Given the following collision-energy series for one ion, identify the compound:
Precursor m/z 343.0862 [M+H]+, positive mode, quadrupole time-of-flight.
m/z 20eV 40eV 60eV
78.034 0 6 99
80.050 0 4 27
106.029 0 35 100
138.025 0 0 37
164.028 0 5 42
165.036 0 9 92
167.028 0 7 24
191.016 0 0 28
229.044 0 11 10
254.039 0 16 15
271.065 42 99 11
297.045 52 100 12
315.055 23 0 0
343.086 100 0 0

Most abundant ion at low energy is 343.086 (C16H15N4O3S+); at high energy it is 106.029 (C6H4NO+).
Q: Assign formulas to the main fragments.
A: 315.055 C14H11N4O3S+; 297.045 C14H9N4O2S+; 271.065 C13H11N4OS+; 254.039 C13H8N3OS+; 167.028 C7H7N2OS+; 164.028 C7H6N3S+; 106.029 C6H4NO+; 80.050 C5H6N+
Q: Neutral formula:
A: C16H14N4O3S
Q: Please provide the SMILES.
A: CCOC(=O)Nc1nc2ccc(NC(=O)c3cccnc3)cc2s1
